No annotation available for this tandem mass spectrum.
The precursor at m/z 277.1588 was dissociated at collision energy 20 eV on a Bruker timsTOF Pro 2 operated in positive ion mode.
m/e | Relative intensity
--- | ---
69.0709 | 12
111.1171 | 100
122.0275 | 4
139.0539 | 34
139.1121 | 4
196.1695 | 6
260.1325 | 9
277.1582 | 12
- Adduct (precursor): [M+H]+
- Which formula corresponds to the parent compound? C12H24N2O3S
- Suggested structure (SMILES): CCC1CCC(C(=O)NCC(C)S(N)(=O)=O)CC1
